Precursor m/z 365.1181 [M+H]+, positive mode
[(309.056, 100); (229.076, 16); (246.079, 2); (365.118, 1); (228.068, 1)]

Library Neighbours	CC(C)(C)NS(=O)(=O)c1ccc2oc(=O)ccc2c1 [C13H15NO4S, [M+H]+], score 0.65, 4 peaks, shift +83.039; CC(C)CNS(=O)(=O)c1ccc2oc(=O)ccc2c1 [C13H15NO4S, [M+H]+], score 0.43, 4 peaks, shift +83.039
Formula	C15H17FN6O2S
Fragments	309.056 C11H10FN6O2S+
Class	Organoheterocyclic compounds > Pyridines and derivatives > Bipyridines and oligopyridines
Smiles	CC(C)(C)NS(=O)(=O)c1cncc(-c2cc(F)c3nc(N)nn3c2)c1
Instrument	Orbitrap ID-X
Collision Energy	NCE 45
